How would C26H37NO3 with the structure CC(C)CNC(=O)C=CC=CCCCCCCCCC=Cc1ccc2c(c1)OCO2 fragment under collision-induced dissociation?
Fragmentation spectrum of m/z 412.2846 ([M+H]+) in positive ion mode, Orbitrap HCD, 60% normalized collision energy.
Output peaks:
Tall, above 30% of base peak: 135.0441 | Medium, 5-30%: 57.0697, 79.0540, 103.0541, 131.0491, 151.0755, 177.0914
